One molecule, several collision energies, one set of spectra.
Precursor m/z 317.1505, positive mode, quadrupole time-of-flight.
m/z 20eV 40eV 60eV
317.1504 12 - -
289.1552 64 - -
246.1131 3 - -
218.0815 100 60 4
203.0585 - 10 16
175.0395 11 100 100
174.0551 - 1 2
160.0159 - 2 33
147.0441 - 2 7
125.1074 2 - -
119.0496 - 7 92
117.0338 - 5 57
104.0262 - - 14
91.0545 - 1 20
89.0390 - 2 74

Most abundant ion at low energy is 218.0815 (C12H12NO3+); at high energy it is 175.0395 (C10H7O3+).
{"adduct": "[M+H]+", "formula": "C17H20N2O4", "smiles": "CCCC1C(=O)NCCN1C(=O)c1cc2cccc(OC)c2o1", "name": "4-(7-methoxy-1-benzofuran-2-carbonyl)-3-propylpiperazin-2-one"}
